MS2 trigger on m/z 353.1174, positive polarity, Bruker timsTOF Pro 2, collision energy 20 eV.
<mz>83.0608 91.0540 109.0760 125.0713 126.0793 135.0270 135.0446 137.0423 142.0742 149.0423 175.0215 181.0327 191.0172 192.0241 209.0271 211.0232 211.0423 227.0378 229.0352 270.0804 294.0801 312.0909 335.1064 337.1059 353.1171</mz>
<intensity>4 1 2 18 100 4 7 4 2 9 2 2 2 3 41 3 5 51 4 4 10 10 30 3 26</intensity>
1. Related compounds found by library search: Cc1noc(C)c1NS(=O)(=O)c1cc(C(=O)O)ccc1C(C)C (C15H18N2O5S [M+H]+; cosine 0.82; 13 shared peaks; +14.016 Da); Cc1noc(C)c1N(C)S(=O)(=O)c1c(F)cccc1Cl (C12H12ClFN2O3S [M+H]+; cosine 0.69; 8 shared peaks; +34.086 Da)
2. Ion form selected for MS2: [M+H]+
3. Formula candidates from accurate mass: C13H22Cl2F4N2 (+1.4 ppm), C16H20N2O5S (+2.4 ppm), C12H11F3N10 (-5.4 ppm); 104 CHNOPSFCl formulas within 10 ppm
4. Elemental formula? C16H20N2O5S
5. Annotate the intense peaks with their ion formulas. 335.1064 C16H19N2O4S+, 227.0378 C10H11O4S+, 211.0423 C10H11O3S+, 209.0271 C10H9O3S+, 137.0423 C8H9S+, 126.0793 C6H10N2O+, 125.0713 C6H9N2O+, 83.0608 C4H7N2+
6. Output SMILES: c1cc(C(=O)O)cc(S(=O)(=O)N(C)c2c(C)noc2C)c1C(C)C
